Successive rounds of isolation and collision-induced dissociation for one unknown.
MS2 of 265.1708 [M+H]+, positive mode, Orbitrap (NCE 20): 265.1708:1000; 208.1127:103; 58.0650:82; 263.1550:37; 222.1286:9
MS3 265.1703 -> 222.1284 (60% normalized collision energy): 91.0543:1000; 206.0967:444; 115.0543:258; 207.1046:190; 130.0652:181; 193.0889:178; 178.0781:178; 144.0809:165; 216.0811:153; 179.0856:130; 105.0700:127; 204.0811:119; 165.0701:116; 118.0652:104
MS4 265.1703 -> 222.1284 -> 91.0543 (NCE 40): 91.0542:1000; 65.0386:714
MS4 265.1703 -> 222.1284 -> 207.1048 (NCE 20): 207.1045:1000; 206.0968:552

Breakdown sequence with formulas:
C18H21N2+ -(C2H5N)-> C16H16N+ -(C9H9N)-> C7H7+
C18H21N2+ -(C2H5N)-> C16H16N+ -(CH3)-> C15H13N+
Formula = C18H20N2
Smiles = c12ccccc1Cc1ccccc1C1CN(C)CCN21
Name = mianserin
